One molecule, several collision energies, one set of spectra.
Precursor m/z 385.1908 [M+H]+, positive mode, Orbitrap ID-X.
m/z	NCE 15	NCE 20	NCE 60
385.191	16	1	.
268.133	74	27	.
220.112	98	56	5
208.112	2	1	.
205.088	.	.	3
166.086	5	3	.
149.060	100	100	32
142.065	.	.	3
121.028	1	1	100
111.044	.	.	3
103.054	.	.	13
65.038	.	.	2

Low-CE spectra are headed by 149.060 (C9H9O2+); high-CE spectra are headed by 121.028 (C7H5O2+).
{"fragments": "268.133 C17H18NO2+; 220.112 C16H14N+; 149.060 C9H9O2+; 121.028 C7H5O2+; 103.054 C8H7+", "formula": "C25H24N2O2", "name": "4-ethoxy-N-[2-(1H-indol-3-yl)-2-phenylethyl]benzamide", "smiles": "CCOc1ccc(C(=O)NCC(c2ccccc2)c2c[nH]c3ccccc23)cc1"}
